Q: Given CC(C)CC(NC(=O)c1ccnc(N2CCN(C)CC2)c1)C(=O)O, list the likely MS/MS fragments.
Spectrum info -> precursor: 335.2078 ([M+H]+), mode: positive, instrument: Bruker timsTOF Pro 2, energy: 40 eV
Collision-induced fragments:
232.1452 : 1.00 | 234.1610 : 0.24 | 278.1505 : 0.18 | 164.0825 : 0.17 | 204.1504 : 0.10 | 120.0688 : 0.08 | 258.1614 : 0.08 | 149.0714 : 0.07 | 176.0828 : 0.07 | 190.0978 : 0.04 | 162.1033 : 0.03 | 260.1765 : 0.03
CCS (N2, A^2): 190.9
